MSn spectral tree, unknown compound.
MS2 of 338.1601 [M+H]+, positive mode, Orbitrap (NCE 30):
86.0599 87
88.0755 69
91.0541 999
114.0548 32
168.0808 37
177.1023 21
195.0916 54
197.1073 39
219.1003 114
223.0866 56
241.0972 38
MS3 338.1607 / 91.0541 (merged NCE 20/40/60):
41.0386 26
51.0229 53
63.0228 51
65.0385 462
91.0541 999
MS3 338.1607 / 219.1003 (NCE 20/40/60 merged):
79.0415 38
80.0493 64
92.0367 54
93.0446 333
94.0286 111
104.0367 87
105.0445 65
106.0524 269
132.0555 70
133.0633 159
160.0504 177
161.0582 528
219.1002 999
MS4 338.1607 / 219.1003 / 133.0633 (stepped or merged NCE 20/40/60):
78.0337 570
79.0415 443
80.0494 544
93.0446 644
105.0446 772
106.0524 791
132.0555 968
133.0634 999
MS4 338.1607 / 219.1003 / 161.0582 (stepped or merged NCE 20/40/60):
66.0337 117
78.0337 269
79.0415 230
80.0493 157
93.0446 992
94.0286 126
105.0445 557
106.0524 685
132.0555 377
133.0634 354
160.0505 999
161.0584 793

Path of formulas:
C18H20N5O2+, minus C11H13N5O2 gives C7H7+
- Formula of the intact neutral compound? C18H19N5O2
- Enter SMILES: c1ccc(Cn2nnc(C(=O)N3CCOCC3)c2-n2cccc2)cc1
